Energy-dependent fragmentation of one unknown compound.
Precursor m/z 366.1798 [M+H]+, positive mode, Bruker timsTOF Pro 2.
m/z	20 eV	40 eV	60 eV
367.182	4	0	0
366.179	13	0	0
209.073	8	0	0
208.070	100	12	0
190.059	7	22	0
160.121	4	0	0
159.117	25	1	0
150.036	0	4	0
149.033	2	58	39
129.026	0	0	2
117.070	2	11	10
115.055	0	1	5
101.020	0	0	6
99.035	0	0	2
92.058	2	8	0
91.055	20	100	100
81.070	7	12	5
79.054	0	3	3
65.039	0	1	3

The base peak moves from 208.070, C7H9F3N3O+, at the lowest energy to 91.055, C7H7+, at the highest.
Identify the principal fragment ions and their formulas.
208.070 C7H9F3N3O+, 190.059 C7H7F3N3+, 159.117 C12H15+, 149.033 C5H4F3N2+, 91.055 C7H7+, 81.070 C6H9+
Best-fit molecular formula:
C19H22F3N3O
Proposed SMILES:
CN(C(=O)Cn1ccc(C(F)(F)F)n1)C1CCC(c2ccccc2)CC1
